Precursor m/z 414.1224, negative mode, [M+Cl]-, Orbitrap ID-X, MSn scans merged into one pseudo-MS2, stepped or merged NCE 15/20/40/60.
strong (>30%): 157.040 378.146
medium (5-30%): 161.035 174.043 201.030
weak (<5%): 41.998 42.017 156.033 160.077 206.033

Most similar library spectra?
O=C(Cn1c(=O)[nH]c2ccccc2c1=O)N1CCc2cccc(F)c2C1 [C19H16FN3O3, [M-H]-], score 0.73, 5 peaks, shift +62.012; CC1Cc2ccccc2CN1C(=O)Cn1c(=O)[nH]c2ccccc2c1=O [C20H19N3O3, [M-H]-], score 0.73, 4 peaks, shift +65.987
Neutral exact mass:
379.1532
Formulas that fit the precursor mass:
C21H21N3O4 (-0.5 ppm), C15H27Cl2N5O2 (-3.1 ppm), C10H23F2N5O8 (+4.0 ppm), C22H17N7 (-4.1 ppm); 45 CHNOPSFCl formulas within 5 ppm
Proposed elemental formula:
C21H21N3O4
Which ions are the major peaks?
378.146 C21H20N3O4-, 201.030 C10H5N2O3-, 157.040 C9H5N2O-
Ring/double-bond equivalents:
13
Candidate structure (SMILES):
COc1ccc(C2CCCN2C(=O)Cn2c(=O)[nH]c3ccccc3c2=O)cc1
